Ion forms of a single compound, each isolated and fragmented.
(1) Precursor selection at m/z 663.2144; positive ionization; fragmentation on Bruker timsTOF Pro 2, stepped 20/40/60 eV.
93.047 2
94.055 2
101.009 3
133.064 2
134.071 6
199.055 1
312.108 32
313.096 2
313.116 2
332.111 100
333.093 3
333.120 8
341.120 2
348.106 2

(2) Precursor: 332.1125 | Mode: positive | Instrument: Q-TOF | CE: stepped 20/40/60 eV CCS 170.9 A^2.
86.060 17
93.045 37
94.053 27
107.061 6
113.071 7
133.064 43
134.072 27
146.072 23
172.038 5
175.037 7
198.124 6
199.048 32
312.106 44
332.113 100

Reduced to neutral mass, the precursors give 331.1036 from 663.2144 as [2M+H]+, 331.1052 from 332.1125 as [M+H]+.
{"formula": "C16H12F3N5", "fragments": "from the [M+H]+ precursor, 312.106 C16H12F2N5+; 199.048 C9H6F3N2+; 146.072 C8H8N3+; 134.072 C7H8N3+; 133.064 C7H7N3+", "smiles": "n1nc(CCNc2ccc(C(F)(F)F)cc2C#N)n2ccccc12", "name": "2-[(2-{[1,2,4]triazolo[4,3-a]pyridin-3-yl}ethyl)amino]-5-(trifluoromethyl)benzonitrile"}
